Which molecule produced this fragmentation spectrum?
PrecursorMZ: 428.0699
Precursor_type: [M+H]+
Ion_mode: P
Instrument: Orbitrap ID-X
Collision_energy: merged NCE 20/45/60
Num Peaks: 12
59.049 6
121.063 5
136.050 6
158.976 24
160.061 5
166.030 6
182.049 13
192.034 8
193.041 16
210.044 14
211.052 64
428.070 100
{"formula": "C17H19Cl2N5O2S", "smiles": "COCCn1c(SCc2ccc(Cl)cc2Cl)nnc1-c1cn(C)nc1OC"}
